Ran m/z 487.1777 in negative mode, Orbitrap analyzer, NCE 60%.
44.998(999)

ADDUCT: [M+HCOO]-
FORMULA: C21H26N6O3S
SMILES: C1CN(S(=O)(=O)c2cc(OC)c(C)cc2C)CCN1c1cc(-n2ccnc2C)ncn1
